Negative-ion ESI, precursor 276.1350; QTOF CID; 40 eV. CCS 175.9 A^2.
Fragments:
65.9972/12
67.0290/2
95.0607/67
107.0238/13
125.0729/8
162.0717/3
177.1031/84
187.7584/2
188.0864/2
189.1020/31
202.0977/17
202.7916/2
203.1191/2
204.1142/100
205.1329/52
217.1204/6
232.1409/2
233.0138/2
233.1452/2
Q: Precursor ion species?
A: [M-H]-
Q: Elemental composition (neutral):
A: C14H19N3O3
Q: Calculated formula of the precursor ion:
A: C14H18N3O3-
Q: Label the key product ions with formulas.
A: 205.1329 C12H17N2O-, 204.1142 C11H14N3O-, 189.1020 C11H13N2O-, 177.1031 C10H13N2O-, 95.0607 C5H7N2-
Q: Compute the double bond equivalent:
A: 7
Q: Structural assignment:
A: C(C)n1cc(C(=O)N2CCC3(CC2)CC3C(=O)O)cn1
